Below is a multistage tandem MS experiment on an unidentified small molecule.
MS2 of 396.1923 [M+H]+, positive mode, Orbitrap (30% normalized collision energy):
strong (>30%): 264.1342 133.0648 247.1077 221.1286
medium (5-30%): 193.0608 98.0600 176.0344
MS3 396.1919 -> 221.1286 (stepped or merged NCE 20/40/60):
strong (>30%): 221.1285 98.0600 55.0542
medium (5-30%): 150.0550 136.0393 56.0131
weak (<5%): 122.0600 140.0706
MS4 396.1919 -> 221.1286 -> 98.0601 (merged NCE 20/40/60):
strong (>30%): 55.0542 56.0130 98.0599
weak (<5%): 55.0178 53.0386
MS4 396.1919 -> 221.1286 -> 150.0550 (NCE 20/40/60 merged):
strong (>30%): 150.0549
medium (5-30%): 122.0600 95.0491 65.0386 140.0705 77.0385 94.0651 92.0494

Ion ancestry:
C22H26N3O4+ -(C10H9NO2)-> C12H17N2O2+ -(C7H9NO)-> C5H8NO+
C22H26N3O4+ -(C10H9NO2)-> C12H17N2O2+ -(C4H9N)-> C8H8NO2+
1. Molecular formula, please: C22H25N3O4
2. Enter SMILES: COc1ccc(C(=O)N2CCCC2)cc1NC(=O)NC1c2ccccc2CC1O
